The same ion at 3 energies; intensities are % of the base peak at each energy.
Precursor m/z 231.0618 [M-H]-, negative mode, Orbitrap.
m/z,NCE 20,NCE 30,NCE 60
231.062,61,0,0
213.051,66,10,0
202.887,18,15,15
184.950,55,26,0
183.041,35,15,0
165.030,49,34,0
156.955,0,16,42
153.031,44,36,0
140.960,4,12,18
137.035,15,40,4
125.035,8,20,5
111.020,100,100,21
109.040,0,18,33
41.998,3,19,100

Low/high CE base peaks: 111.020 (C4H3N2O2-) / 41.998 (CNO-).
Question: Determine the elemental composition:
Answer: C8H12N2O6
Question: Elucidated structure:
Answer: O=C1NC2C(O)C(O)C(O)C(CO)N2C1=O
Question: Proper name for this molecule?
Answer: kifunensine
